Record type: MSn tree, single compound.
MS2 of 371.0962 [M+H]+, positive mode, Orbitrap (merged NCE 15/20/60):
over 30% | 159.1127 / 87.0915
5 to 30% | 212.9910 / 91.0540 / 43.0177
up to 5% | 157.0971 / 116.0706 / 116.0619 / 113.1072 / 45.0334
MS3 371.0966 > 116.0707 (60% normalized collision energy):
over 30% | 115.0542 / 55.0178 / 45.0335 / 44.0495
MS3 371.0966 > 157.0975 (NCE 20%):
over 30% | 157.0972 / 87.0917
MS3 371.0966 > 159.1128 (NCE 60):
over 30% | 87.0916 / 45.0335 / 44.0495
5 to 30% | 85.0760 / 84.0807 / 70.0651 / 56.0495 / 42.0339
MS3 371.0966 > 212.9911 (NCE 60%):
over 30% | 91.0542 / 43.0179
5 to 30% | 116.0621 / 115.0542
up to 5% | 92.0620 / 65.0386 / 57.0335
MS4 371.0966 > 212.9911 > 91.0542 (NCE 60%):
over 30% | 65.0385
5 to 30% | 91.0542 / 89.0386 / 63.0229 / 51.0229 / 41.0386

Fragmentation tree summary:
C16H24BrN2O3+ -(C11H14BrNO)-> C5H10NO2+
C16H24BrN2O3+ -(C9H11BrO)-> C7H13N2O2+
C16H24BrN2O3+ -(C9H9BrO)-> C7H15N2O2+
C16H24BrN2O3+ -(C7H14N2O2)-> C9H10BrO+
Formula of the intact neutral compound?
C16H23BrN2O3
Report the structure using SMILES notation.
CC(O)C(=O)N1CCN(C(C)(CO)c2ccc(Br)cc2)CC1
